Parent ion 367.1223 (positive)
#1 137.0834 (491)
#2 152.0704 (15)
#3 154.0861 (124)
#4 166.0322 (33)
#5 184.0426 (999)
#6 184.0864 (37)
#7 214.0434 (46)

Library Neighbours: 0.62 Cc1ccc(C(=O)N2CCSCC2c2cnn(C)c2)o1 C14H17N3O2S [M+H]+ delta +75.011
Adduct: [M+H]+
Candidate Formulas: C19H18N4O2S (-0.1 ppm), C13H17F3N4O5 (-0.2 ppm), C11H20ClFN8OS (-0.8 ppm), C14H24ClF4O2P (+3.2 ppm); 58 CHNOPSFCl formulas within 5 ppm
Formula: C19H18N4O2S
Fragments: 214.0434 C11H8N3S+; 184.0864 C11H10N3+; 184.0426 C8H10NO2S+; 166.0322 C8H8NOS+; 137.0834 C8H11NO+
Rdbe: 13
Class: Organoheterocyclic compounds > Benzimidazoles > Sulfinylbenzimidazoles
Smiles: Cc1c(OC)ccnc1C[S+]([O-])c1nc2ccc(-n3cccc3)cc2[nH]1
Name: (4-methoxy-3-methylpyridin-2-yl)methyl-oxido-(5-pyrrol-1-yl-1H-benzimidazol-2-yl)sulfanium
Instrument: Orbitrap ID-X
Collision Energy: NCE 20
